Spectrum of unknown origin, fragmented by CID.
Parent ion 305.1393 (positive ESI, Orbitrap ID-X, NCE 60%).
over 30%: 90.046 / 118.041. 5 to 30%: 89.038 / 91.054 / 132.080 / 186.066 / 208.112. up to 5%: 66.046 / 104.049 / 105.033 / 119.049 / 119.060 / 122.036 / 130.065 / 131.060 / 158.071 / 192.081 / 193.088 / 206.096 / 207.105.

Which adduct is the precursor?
[M+H]+
Identify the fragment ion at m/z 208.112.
C15H14N+
So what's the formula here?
C18H16N4O
List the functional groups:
amide; benzene ring
Which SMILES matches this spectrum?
O=C(c1ccc(Cn2cncn2)cc1)N1CCc2ccccc21
Structure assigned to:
1-{4-[(1H-1,2,4-TRIAZOL-1-YL)METHYL]BENZOYL}-2,3-DIHYDRO-1H-INDOLE
